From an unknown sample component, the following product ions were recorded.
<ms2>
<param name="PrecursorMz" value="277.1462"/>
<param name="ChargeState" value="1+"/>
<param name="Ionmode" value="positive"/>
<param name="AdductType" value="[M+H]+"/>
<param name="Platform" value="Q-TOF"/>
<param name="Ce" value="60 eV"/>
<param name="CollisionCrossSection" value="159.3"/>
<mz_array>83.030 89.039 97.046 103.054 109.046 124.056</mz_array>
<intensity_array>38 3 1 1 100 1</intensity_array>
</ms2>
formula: C14H17FN4O
smiles: OC1(Cn2ccnn2)CCN(Cc2cccc(F)c2)C1
